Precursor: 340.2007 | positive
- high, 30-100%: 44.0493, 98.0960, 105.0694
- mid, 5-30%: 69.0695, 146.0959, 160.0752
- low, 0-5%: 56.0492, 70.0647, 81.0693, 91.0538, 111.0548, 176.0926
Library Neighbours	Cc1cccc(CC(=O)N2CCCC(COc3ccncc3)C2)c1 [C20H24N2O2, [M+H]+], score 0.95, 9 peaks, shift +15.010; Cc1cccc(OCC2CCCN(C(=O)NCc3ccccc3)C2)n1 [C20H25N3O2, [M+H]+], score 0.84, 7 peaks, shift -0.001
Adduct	[M+H]+
Candidate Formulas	C15H25F4N3O (+0.1 ppm), C13H30FN5S2 (+2.2 ppm), C13H30N3O5P (+3.3 ppm), C18H24F3N3 (+3.5 ppm), C20H25N3O2 (-3.7 ppm); 16 CHNOPSFCl formulas within 5 ppm
Formula	C20H25N3O2
Fragments	160.0752 C10H10NO+, 146.0959 C10H12N+, 105.0694 C8H9+, 98.0960 C6H12N+, 69.0695 C5H9+, 44.0493 C2H6N+
Diagnostic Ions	91.0538 = benzyl/tropylium
Smiles	Cc1ccc(CC(=O)N2CCCC(COc3ncc(C)cn3)C2)cc1
Instrument	Orbitrap ID-X
Collision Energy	NCE 60%
